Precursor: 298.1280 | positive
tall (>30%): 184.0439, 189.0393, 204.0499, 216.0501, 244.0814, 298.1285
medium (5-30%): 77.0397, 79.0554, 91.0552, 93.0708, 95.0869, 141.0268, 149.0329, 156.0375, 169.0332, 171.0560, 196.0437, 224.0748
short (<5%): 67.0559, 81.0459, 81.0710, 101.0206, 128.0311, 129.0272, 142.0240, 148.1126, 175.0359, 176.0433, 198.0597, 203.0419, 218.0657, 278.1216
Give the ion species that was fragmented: [M+H]+. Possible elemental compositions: C13H14F3N5 (+2.0 ppm), C15H23NOS2 (-4.7 ppm), C12H18F3NO4 (+6.5 ppm), C10H23N3O3S2 (+8.9 ppm); 24 CHNOPSFCl formulas within 10 ppm. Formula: C13H14F3N5. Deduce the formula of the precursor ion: C13H15F3N5+. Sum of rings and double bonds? 8. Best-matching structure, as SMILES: FC(F)(F)c1nnc2ccc(NCC3CC=CCC3)nn12. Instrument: Bruker timsTOF Pro 2. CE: 40 eV. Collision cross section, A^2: 167.9.
